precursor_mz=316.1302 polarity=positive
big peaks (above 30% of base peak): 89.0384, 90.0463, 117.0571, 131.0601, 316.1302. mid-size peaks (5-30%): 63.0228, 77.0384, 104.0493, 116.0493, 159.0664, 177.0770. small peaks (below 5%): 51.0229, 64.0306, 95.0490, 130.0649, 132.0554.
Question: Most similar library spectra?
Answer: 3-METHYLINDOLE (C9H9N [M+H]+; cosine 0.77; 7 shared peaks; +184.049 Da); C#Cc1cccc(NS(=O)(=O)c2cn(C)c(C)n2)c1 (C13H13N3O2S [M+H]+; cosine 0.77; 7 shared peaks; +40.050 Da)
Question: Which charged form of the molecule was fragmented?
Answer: [M+H]+
Question: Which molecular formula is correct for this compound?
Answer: C17H13N7
Question: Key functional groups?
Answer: benzene ring; indole; pyrazole; pyrimidine
Question: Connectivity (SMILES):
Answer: Cn1nccc1-c1ccnc2nc(-c3c[nH]c4ccccc34)nn12
Question: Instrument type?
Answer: Orbitrap ID-X, MSn scans merged into one pseudo-MS2
Question: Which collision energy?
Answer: merged NCE 20/40/60
